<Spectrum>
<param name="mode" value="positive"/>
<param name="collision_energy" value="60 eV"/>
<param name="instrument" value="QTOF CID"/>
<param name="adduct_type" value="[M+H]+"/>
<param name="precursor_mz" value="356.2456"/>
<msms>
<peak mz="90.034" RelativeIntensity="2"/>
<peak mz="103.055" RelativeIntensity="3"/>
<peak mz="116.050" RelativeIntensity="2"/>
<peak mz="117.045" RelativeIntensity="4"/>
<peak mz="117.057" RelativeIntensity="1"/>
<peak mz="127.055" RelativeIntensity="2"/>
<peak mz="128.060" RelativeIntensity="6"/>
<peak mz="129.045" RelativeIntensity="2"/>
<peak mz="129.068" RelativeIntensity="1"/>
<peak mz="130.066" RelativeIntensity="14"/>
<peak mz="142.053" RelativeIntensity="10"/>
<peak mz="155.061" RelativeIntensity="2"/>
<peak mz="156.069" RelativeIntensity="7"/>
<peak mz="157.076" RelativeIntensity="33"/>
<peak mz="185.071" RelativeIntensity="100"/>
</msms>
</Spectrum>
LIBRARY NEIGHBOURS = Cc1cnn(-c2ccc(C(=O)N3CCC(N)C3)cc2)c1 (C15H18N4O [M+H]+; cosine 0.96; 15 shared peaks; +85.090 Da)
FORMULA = C20H29N5O
SMILES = N1(CCCNC(=O)c2ccc(-n3cc(C)cn3)cc2)CCN(CC)CC1
